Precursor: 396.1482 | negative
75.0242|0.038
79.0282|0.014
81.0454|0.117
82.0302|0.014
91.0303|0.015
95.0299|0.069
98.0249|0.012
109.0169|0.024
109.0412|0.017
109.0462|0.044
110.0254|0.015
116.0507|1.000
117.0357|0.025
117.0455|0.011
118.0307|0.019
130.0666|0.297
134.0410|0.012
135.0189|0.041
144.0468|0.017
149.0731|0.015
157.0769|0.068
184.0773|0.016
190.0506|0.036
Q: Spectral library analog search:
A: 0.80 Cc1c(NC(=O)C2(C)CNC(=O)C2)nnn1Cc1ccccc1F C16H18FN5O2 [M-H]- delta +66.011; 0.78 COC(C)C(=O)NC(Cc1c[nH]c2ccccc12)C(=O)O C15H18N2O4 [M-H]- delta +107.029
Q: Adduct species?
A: [M-H]-
Q: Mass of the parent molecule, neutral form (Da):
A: 397.1550
Q: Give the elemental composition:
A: C20H20FN5O3
Q: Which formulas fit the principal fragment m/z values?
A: 157.0769 C10H9N2-, 116.0507 C8H6N-, 109.0462 C7H6F-, 95.0299 C6H4F-, 81.0454 C4H5N2-
Q: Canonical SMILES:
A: Cc1c(NC(=O)C2CC(=O)N(Cc3ccco3)C2)nnn1Cc1ccccc1F
Q: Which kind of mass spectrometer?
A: Bruker timsTOF Pro 2
Q: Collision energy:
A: 60 eV
Q: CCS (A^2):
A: 200.8
